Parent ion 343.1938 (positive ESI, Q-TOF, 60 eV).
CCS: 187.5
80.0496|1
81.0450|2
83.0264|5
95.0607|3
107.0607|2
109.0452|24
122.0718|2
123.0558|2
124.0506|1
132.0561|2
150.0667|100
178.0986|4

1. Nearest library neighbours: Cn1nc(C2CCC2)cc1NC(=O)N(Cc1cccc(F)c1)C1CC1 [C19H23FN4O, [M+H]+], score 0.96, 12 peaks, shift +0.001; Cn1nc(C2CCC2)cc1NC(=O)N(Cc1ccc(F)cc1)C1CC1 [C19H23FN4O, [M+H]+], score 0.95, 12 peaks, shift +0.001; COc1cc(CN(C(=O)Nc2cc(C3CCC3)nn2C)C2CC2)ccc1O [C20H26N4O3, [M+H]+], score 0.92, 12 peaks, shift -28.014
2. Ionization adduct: [M+H]+
3. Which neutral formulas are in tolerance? C16H24F2N4O2 (-0.6 ppm), C18H28ClFN2O (-2.6 ppm), C19H23FN4O (+2.7 ppm), C18H27FO5 (+6.6 ppm), C15H32Cl2N2O2 (+7.1 ppm); 41 CHNOPSFCl formulas within 10 ppm
4. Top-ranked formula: C19H23FN4O
5. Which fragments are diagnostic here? 109.0452 = fluorobenzyl
6. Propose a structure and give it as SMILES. Fc1ccccc1CN(C(=O)Nc1cc(C2CCC2)nn1C)C1CC1
7. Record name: 3-(3-cyclobutyl-1-methyl-1H-pyrazol-5-yl)-1-cyclopropyl-1-[(2-fluorophenyl)methyl]urea
